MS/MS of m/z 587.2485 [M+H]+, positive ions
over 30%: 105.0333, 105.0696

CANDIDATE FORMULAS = C31H38O11 (-0.3 ppm), C24H44ClN2O10P (-1.7 ppm), C21H40Cl2N8O7 (+2.6 ppm); 302 CHNOPSFCl formulas within 5 ppm
FORMULA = C31H38O11
FRAGMENTS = 105.0696 C8H9+, 105.0333 C7H5O+
GROUPS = ester; ketone; alcohol; benzene ring
NAME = Baccatin III
SMILES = CC(=O)OC1C(=O)C2(C)C(O)CC3OCC3(OC(C)=O)C2C(OC(=O)c2ccccc2)C2(O)CC(O)C(C)=C1C2(C)C
MAIN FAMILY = Taxaceae
INSTRUMENT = Orbitrap ID-X
COLLISION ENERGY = 60% (normalized)
